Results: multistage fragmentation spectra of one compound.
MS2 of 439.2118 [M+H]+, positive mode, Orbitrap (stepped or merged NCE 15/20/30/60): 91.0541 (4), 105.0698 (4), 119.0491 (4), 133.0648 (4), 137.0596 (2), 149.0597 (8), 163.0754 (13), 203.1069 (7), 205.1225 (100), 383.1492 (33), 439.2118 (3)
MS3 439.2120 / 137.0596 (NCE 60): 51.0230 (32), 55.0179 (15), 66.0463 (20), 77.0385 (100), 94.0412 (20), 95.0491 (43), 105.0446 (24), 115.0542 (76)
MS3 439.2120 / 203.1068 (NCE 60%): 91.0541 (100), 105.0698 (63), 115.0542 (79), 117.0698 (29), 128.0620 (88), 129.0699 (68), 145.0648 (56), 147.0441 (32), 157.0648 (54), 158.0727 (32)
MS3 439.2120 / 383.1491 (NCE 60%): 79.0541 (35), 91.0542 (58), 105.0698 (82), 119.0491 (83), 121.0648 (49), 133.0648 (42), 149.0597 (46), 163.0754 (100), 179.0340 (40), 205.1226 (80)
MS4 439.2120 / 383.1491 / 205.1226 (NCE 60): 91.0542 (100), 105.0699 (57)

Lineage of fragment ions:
C26H31O6+, minus C18H22O4 gives C8H9O2+
C26H31O6+, minus C13H16O4 gives C13H15O2+
C26H31O6+, minus C4H8 gives C22H23O6+, minus C9H6O4 gives C13H17O2+
Question: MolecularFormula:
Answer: C26H30O6
Question: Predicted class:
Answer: O-methylated isoflavonoids
Question: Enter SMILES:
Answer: c1(O)cc(OC)c(C2COc3cc(O)c(CC=C(C)C)c(O)c3C2=O)cc1C(C)(C)C=C
Question: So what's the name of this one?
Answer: Tomentosanol A
